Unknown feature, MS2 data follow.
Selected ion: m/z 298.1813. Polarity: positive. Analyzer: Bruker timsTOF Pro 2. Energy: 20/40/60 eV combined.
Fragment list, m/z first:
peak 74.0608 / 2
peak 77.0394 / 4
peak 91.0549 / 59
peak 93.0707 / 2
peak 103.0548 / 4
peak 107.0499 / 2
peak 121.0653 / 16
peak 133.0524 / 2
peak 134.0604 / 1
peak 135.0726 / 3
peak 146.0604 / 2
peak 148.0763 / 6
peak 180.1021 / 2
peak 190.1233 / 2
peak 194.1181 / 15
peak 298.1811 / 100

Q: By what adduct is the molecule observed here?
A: [M+H]+
Q: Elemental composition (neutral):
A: C19H23NO2
Q: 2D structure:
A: C1CN(CCCc2ccccc2)CC(c2cccc(O)c2)O1
